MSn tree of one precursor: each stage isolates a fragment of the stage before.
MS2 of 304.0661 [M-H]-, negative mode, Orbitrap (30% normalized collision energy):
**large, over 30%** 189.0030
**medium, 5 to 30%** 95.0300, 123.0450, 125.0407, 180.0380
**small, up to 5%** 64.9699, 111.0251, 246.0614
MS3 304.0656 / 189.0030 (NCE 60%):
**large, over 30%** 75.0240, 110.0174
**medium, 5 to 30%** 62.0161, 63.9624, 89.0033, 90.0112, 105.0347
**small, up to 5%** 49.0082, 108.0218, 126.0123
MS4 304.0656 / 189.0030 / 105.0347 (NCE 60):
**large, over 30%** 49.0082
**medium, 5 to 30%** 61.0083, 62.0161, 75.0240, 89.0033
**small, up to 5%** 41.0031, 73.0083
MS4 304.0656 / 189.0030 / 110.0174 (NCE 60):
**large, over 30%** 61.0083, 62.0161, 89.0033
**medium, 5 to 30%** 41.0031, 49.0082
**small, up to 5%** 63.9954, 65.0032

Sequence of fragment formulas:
C12H15FNO5S-, minus C5H9NO2 gives C7H6FO3S-, minus FHO2S gives C7H5O-
C12H15FNO5S-, minus C5H9NO2 gives C7H6FO3S-, minus CH3O2S gives C6H3FO-
{"formula": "C12H16FNO5S", "smiles": "CCCN(CC(=O)O)S(=O)(=O)c1ccc(OC)c(F)c1"}
